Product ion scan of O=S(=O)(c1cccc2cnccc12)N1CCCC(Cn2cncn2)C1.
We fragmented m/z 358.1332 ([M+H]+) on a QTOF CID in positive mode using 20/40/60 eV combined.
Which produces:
- strong (30-100%): 128.0499 / 358.1338
- medium (5-30%): 96.0813 / 101.0392 / 130.0650 / 144.0449 / 146.0604 / 156.0560 / 165.1139 / 192.0117 / 194.0274 / 235.0537 / 289.1007
- weak (0-5%): 82.0656 / 118.0653 / 145.0522
CCS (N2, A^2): 180.4
